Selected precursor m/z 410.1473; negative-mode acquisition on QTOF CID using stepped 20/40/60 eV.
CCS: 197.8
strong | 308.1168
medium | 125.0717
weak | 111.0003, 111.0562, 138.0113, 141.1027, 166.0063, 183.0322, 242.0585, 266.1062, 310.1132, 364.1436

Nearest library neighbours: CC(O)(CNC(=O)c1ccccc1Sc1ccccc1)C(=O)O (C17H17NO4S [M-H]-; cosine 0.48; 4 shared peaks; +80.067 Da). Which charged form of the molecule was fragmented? [M+HCOO]-. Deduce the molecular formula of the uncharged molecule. C18H24ClN3O3. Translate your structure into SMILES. CC(=O)N1CCC(NC(=O)N2CCC(O)C2c2ccc(Cl)cc2)CC1.
